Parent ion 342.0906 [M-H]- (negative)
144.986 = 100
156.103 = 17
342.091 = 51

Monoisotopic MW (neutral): 343.0987. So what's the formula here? C16H19ClFNO4. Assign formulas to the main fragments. 156.103 C8H14NO2-, 144.986 C6H3ClFO-. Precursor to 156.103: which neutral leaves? C8H4ClFO2. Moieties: carboxylic acid, amide, benzene ring, piperidine, aryl fluoride, aryl chloride. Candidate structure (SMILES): O=C(O)CCC1CCCCN1C(=O)COc1ccc(F)cc1Cl. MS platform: Bruker timsTOF Pro 2. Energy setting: 20 eV. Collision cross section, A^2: 261.0.
